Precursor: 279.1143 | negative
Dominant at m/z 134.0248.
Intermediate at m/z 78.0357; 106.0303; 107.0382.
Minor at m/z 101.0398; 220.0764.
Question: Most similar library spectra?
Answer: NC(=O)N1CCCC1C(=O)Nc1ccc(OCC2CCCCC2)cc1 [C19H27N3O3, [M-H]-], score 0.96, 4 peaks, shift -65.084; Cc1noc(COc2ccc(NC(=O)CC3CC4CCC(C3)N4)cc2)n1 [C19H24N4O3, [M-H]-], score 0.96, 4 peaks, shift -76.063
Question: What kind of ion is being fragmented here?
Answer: [M-H]-
Question: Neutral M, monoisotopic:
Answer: 280.1212
Question: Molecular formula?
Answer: C17H16N2O2
Question: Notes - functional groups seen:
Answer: amide, methoxy, aniline nitrogen, benzene ring, alkyne
Question: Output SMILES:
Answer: C#Cc1cccc(NCC(=O)Nc2ccc(OC)cc2)c1
Question: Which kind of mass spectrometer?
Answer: Bruker timsTOF Pro 2
Question: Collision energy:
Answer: 40 eV
Question: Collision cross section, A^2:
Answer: 174.5
